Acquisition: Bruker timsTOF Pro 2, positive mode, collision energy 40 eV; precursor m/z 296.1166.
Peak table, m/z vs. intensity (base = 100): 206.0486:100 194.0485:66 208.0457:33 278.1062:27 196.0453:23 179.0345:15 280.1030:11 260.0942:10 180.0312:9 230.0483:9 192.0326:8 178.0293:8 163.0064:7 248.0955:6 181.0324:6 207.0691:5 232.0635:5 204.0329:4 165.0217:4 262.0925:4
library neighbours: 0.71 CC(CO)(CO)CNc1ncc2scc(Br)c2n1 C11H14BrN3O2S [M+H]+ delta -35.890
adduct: [M+H]+
candidate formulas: C7H18ClN9S (-0.4 ppm), C14H18ClN3O2 (+1.9 ppm), C7H12F3N9O (-8.0 ppm), C10H22N3O3PS (-8.9 ppm); 31 CHNOPSFCl formulas within 10 ppm
formula: C14H18ClN3O2
precursor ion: C14H19ClN3O2+
fragments: 278.1062 C14H17ClN3O+, 260.0942 C14H15ClN3+, 230.0483 C12H9ClN3+, 206.0486 C10H9ClN3+, 194.0485 C9H9ClN3+, 192.0326 C9H7ClN3+, 180.0312 C8H7ClN3+, 163.0064 C8H4ClN2+
neutral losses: H2O (water) to 278.1062, H4O2 (two waters) to 260.0942
smiles: N(C)(CC(C)(CO)CO)c1ccc2cc(Cl)cnc2n1
